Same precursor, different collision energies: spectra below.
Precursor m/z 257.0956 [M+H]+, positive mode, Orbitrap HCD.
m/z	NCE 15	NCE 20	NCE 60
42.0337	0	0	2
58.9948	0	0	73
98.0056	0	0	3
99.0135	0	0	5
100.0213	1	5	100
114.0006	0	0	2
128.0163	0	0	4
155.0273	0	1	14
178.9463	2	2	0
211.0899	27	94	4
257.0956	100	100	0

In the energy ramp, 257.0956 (C11H17N2O3S+) starts as the base peak and 100.0213 (C4H6NS+) ends as it.
fragments: 211.0899 C10H15N2OS+; 155.0273 C6H7N2OS+; 100.0213 C4H6NS+
formula: C11H16N2O3S
smiles: Cc1ncc(C(=O)NC(CC(C)C)C(=O)O)s1
